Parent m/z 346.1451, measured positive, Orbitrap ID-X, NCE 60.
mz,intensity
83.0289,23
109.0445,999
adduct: [M+H]+
formula: C19H20FNO4
fragments: 109.0445 C7H6F+
diagnostic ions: 109.0445 = fluorobenzyl
smiles: CC1CCN(C(=O)c2cc(=O)c(OCc3ccc(F)cc3)co2)CC1
